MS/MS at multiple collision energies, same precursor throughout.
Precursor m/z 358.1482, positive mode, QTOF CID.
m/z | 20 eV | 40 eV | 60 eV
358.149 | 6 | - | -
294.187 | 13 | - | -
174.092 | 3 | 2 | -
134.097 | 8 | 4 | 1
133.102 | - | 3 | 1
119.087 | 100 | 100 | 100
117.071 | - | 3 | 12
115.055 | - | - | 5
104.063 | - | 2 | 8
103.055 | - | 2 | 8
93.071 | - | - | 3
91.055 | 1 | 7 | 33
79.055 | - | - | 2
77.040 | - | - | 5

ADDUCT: [M+H]+
FRAGMENTS: 119.087 C9H11+, 117.071 C9H9+, 91.055 C7H7+
FORMULA: C20H23NO3S
SMILES: Cc1ccc(C)c(CS(=O)(=O)CC(=O)N2CCc3ccccc3C2)c1
